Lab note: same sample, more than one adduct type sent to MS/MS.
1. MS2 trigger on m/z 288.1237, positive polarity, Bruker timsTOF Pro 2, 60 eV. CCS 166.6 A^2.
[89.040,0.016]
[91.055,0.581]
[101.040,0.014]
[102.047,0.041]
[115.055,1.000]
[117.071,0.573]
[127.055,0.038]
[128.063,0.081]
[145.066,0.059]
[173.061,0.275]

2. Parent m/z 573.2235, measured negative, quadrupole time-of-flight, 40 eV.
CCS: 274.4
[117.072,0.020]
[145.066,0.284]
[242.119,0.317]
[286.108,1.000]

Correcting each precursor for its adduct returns 287.1164 from 288.1237 as [M+H]+; 287.1154 from 573.2235 as [2M-H]-.
formula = C16H17NO4
fragments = from the [2M-H]- precursor, 286.108 C16H16NO4-, 242.119 C15H16NO2-, 145.066 C10H9O-
smiles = Cc1c(C(=O)N2CCC(C(=O)O)C2)oc2c(C)cccc12
name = 1-(3,7-dimethyl-1-benzofuran-2-carbonyl)pyrrolidine-3-carboxylic acid
